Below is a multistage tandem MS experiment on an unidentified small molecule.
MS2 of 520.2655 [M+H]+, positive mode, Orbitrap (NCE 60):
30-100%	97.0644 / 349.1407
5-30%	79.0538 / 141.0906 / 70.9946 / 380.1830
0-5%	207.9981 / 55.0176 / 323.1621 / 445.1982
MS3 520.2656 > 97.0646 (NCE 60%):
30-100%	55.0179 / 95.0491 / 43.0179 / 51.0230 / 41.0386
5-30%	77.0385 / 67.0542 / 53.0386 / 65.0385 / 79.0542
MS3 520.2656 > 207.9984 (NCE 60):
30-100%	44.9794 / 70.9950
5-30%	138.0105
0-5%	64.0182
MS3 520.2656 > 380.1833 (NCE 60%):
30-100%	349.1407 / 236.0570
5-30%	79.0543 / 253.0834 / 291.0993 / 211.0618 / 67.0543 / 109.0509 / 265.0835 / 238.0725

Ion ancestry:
C27H34N7O4+ -(C21H25N7O3)-> C6H9O+
C27H34N7O4+ -(C8H12O2)-> C19H22N7O2+
Question: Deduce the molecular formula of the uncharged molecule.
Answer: C27H33N7O4
Question: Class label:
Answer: N-phenylureas
Question: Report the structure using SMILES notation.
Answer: CNC(=O)Nc1ccc(-c2nc(N3CC4CCC(C3)O4)c3cnn(C4CCC5(CC4)OCCO5)c3n2)cc1
